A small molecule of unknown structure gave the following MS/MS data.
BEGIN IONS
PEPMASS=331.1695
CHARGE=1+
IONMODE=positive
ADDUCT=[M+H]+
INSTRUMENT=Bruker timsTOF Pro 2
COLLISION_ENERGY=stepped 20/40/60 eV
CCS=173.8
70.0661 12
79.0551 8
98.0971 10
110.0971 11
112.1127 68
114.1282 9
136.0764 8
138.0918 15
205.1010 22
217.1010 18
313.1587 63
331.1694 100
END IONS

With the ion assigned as [M+H]+, the free molecule has mass 331.1695 - 1.0073 = 330.1622.
Taking C15H26N2O4S from the 47 candidates at 10 ppm (+2.7 ppm error, RDBE 4).
Fragments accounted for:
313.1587 C15H25N2O3S+, loss of water (H2O)
217.1010 C9H17N2O2S+, loss of C6H10O2
205.1010 C8H17N2O2S+, loss of C7H10O2
138.0918 C8H12NO+, loss of C7H15NO3S
112.1127 C7H14N+, loss of C8H13NO4S
110.0971 C7H12N+, loss of C8H15NO4S
70.0661 C4H8N+, loss of C11H19NO4S; pyrrolinium (proline/pyrrolidine immonium)
Verdict: rac-(3R,4R)-4-cyclopropyl-1-[(4-ethylpiperidin-1-yl)sulfonyl]pyrrolidine-3-carboxylic acid, formula C15H26N2O4S, SMILES CCC1CCN(S(=O)(=O)N2CC(C(=O)O)C(C3CC3)C2)CC1.
